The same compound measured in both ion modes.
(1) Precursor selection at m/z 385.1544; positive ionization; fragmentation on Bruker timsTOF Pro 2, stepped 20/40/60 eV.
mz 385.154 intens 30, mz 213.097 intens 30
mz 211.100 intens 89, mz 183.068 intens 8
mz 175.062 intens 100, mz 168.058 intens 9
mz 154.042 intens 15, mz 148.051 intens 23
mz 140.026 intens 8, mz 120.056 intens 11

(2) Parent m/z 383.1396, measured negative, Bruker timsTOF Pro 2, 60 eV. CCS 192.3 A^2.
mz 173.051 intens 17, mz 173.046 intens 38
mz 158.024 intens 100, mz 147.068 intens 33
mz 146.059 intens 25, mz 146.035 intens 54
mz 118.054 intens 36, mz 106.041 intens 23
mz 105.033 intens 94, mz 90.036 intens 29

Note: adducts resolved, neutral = 384.1471 from 385.1544 as [M+H]+, 384.1469 from 383.1396 as [M-H]-.
Question: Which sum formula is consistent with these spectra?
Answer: C19H21ClN6O
Question: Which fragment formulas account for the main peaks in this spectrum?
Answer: from the [M+H]+ precursor, 211.100 C11H16ClN2+; 175.062 C8H7N4O+; 154.042 C8H9ClN+; 148.051 C7H6N3O+; 120.056 C6H6N3+
Question: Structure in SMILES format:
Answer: Cn1cc(-c2n[nH]cc2C(=O)N2CCCN(c3ccccc3Cl)CC2)cn1
